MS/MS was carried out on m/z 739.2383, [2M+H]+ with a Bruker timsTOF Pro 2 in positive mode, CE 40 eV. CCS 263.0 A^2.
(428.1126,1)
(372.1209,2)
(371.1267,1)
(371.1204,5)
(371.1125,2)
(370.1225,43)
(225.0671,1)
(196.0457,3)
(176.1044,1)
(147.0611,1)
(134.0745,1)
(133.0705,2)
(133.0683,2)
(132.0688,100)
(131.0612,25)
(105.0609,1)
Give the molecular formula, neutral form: C19H19N3O3S. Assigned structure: c12cc(S(=O)(=O)Nc3ccc4[nH]ccc4c3)ccc1N(C(C)=O)C(C)C2.
